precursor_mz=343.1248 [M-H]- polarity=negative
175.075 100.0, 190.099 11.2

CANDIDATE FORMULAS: C12H23F2N2O5P (+2.4 ppm), C17H20N4O2S (+4.0 ppm), C9H19F3N8OS (-9.8 ppm); 70 CHNOPSFCl formulas within 10 ppm
FORMULA: C17H20N4O2S
PRECURSOR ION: C17H19N4O2S-
FRAGMENTS: 190.099 C10H12N3O-
RDBE: 10
SMILES: Cc1ccsc1CNC(=O)Cc1c(C)nc2c(c1C)c(=O)[nH]n2C
INSTRUMENT: Bruker timsTOF Pro 2
COLLISION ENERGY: 40 eV
CCS: 183.3
